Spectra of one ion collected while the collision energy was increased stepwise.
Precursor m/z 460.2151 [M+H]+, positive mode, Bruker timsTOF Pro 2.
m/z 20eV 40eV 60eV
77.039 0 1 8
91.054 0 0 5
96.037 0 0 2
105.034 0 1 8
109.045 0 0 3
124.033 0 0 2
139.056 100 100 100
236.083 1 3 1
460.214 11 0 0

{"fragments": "139.056 C8H8FO+", "formula": "C26H26FN5O2", "smiles": "COc1ccc(CN2CCN(C(=O)c3cnc4c(cnn4Cc4ccccc4)c3)CC2)cc1F", "name": "1-{1-benzyl-1H-pyrazolo[3,4-b]pyridine-5-carbonyl}-4-[(3-fluoro-4-methoxyphenyl)methyl]piperazine"}
